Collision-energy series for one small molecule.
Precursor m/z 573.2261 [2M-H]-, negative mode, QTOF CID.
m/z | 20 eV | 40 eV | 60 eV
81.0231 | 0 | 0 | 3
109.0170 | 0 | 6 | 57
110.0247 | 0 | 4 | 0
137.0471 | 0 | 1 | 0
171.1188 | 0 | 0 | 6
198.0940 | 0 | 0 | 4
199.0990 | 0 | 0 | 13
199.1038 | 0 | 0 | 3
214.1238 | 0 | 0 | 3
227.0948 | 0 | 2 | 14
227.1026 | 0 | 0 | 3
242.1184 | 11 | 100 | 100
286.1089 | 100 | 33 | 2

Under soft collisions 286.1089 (C16H16NO4-) leads; under hard collisions 242.1184 (C15H16NO2-) leads.
What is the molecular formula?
C16H17NO4
Annotated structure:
OC(=O)c1coc(C(=O)NC(C)(C)c2cccc(C)c2)c1
